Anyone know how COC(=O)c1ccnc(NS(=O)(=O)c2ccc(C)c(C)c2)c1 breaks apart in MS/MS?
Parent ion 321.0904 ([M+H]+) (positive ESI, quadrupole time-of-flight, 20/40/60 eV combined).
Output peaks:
  77.039=110 "C6H5+"
  79.055=89
  93.045=46 "C5H5N2+"
  94.029=51 "C5H4NO+"
  94.053=67 "C5H6N2+"
  103.055=90 "C8H7+"
  105.070=478 "C8H9+"
  121.040=93 "C6H5N2O+"
  152.059=149 "C7H8N2O2+"
  169.032=160 "C8H9O2S+"
  195.092=40
  196.100=28
  239.082=27
  240.090=35
  255.114=297
  303.080=39 "C15H15N2O3S+"
  321.091=1000 "C15H17N2O4S+"
CCS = 175.1
